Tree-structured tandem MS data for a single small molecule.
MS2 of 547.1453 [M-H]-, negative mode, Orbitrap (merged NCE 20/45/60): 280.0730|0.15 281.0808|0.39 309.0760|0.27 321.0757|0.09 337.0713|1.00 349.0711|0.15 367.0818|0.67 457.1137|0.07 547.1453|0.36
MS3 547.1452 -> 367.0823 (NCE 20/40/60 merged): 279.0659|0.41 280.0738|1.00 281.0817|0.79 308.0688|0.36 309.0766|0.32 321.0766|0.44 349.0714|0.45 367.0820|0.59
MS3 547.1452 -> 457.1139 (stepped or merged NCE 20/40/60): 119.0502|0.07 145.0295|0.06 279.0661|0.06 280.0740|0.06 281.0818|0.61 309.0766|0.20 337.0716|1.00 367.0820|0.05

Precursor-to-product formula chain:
C26H27O13- -(C6H12O6)-> C20H15O7-
C26H27O13- -(C3H6O3)-> C23H21O10-
FORMULA: C26H28O13
NP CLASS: Shikimates and Phenylpropanoids; Flavonoids
NAME: Chrysin 6-C-arabinoside 8-C-glucoside
SMILES: O=c1cc(-c2ccccc2)oc2c(C3OC(CO)C(O)C(O)C3O)c(O)c(C3OCC(O)C(O)C3O)c(O)c12
